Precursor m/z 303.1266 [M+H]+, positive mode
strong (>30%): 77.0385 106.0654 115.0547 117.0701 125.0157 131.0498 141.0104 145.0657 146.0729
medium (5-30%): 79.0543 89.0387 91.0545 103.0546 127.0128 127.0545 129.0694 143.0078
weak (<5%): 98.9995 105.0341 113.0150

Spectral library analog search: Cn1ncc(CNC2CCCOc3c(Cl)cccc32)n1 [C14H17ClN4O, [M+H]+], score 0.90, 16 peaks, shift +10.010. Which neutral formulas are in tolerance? C14H20ClFN2O2 (-1.4 ppm), C17H19ClN2O (+2.4 ppm), C16H19N2O2P (+3.0 ppm), C7H20ClFN8S (-3.6 ppm), C15H15FN4O2 (+4.7 ppm); 41 CHNOPSFCl formulas within 10 ppm. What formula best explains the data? C17H19ClN2O. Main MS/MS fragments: 145.0657 C10H9O+, 141.0104 C7H6ClO+, 131.0498 C9H7O+, 125.0157 C7H6Cl+, 117.0701 C9H9+, 115.0547 C9H7+, 106.0654 C7H8N+, 77.0385 C6H5+. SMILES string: Cc1cccnc1CNC1CCCOc2c(Cl)cccc21. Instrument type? Bruker timsTOF Pro 2. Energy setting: 60 eV. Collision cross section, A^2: 162.2.
